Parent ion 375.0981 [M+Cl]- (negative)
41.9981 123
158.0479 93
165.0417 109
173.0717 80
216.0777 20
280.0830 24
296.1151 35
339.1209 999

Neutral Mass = 340.1284
Formula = C16H16N6O3
Fragments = 339.1209 C16H15N6O3-; 173.0717 C10H9N2O-; 165.0417 C6H5N4O2-; 158.0479 C7H4N5-; 41.9981 CNO-
Neutral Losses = ClH (hydrogen chloride) to 339.1209
Smiles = COc1cccc(-c2cc(C(=O)Nc3cnn(CC(N)=O)c3)[nH]n2)c1
Name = N-[1-(carbamoylmethyl)-1H-pyrazol-4-yl]-3-(3-methoxyphenyl)-1H-pyrazole-5-carboxamide
Instrument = Orbitrap ID-X, MSn scans merged into one pseudo-MS2
Collision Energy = NCE 15/20/40/60 merged
